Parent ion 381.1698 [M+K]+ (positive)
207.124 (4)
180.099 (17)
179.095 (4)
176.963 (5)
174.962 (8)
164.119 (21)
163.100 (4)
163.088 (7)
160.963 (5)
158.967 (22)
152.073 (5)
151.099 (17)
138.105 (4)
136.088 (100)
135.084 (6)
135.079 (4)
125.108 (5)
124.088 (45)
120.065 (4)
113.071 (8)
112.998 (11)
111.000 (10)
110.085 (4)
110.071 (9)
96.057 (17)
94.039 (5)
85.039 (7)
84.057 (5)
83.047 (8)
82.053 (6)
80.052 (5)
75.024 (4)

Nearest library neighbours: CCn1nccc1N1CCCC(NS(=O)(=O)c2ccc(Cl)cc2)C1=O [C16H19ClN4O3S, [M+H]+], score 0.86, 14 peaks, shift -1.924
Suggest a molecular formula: C19H26N4O2
Assign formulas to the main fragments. 151.099 C7H11N4+, 136.088 C7H10N3+, 124.088 C6H10N3+, 113.071 C5H9N2O+, 110.071 C5H8N3+, 96.057 C4H6N3+, 94.039 C4H4N3+, 82.053 C4H6N2+
Elucidated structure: c1(NC(=O)NCC2(C)Cc3ccccc3C2)cc(CCOC)nn1C
Instrument: Bruker timsTOF Pro 2
Energy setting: stepped 20/40/60 eV
Collision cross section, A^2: 191.9
